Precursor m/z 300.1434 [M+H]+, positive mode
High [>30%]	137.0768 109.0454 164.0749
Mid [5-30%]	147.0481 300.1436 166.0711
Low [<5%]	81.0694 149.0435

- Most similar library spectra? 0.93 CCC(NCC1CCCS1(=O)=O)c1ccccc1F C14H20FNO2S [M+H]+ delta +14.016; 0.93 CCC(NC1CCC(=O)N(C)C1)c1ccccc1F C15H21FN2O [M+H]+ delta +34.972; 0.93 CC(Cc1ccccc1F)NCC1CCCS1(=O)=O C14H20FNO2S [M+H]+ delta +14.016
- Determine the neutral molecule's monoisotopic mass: 299.1355
- Formulas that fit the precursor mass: C12H23F2NO3S (-1.8 ppm), C15H22FNO2S (+2.0 ppm), C10H17F4N5O (-2.7 ppm), C8H19F2N7OS (+7.1 ppm), C7H19ClFN9O (-8.0 ppm); 22 CHNOPSFCl formulas within 10 ppm
- Predicted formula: C15H22FNO2S
- What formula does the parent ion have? C15H23FNO2S+
- Resolved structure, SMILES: CCC(NCC1CCS(=O)(=O)CC1)c1ccccc1F
- Molecule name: 4-({[1-(2-fluorophenyl)propyl]amino}methyl)-1lambda6-thiane-1,1-dione
- Which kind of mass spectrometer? Bruker timsTOF Pro 2
- CE: 20 eV
- Collision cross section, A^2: 168.0
